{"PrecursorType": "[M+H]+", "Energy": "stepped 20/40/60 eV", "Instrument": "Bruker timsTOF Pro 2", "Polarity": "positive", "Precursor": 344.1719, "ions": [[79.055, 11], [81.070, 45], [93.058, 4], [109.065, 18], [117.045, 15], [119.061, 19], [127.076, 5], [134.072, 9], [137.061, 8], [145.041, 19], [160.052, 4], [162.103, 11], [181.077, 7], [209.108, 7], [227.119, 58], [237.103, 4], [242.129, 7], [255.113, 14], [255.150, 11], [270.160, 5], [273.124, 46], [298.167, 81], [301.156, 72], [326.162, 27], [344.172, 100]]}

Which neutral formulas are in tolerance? C9H23ClFN9O2 (-0.3 ppm), C17H21N5O3 (+0.5 ppm), C14H30FNO3S2 (-1.4 ppm), C17H24ClF2N3 (+5.7 ppm), C12H27FN3O5P (-7.6 ppm); 41 CHNOPSFCl formulas within 10 ppm. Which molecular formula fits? C17H21N5O3. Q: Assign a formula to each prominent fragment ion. 326.162 C17H20N5O2+; 298.167 C16H20N5O+; 137.061 C8H9O2+; 127.076 C7H11O2+; 109.065 C7H9O+; 93.058 C6H7N+; 81.070 C6H9+; 79.055 C6H7+. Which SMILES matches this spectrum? CCn1nnnc1-c1cccc(NC(=O)C2CCC(C(=O)O)CC2)c1.
